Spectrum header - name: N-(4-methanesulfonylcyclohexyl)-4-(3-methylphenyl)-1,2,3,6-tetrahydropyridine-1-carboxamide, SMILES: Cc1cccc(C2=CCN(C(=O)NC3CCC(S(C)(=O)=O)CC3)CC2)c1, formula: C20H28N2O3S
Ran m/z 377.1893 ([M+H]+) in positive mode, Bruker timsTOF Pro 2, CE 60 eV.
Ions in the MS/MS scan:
171.081:11 157.102:11 155.086:5 142.078:100 141.071:38 131.086:6 129.070:19 128.063:43 127.055:9 115.055:9 105.070:7 81.070:10
